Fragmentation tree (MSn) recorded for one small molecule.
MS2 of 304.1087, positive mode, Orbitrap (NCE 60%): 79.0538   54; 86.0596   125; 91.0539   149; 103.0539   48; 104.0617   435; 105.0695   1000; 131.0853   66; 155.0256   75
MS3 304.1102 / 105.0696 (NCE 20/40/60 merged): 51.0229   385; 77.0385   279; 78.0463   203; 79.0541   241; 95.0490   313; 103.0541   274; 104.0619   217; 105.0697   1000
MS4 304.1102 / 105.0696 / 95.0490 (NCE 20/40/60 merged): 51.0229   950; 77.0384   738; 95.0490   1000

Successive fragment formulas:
C17H19ClNO2+, minus C9H10ClNO2 gives C8H9+
Question: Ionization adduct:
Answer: [M+H]+
Question: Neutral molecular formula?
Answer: C17H18ClNO2
Question: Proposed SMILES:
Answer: O(c1ccccc1Cl)C(C)C(=O)NCCc1ccccc1
